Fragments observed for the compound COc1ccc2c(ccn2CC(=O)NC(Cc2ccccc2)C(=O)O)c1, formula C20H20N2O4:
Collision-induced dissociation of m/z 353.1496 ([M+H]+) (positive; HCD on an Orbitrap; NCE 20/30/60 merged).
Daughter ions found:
117.0572   0.36 [C8H7N+]
145.0523   0.25 [C9H7NO+]
160.0756   1.00 [C10H10NO+]
201.0662   0.03 [C11H9N2O2+]
215.0817   0.03 [C12H11N2O2+]
216.0894   0.14 [C12H12N2O2+]
307.1439   0.16 [C19H19N2O2+]
353.1491   0.15 [C20H21N2O4+]
